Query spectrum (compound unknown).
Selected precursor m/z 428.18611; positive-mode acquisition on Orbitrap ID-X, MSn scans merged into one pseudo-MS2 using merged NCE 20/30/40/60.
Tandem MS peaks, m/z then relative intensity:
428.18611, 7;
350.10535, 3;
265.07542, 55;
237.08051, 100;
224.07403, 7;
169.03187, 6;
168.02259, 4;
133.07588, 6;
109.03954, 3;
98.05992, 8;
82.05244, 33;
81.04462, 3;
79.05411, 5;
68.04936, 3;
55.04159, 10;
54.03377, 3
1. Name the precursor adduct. [M+H]+
2. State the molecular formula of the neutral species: C20H25N7O2S
3. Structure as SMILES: O=C(C1CCCN1c1nnc(N2CCCC2=O)s1)N1CCN(c2ccccn2)CC1
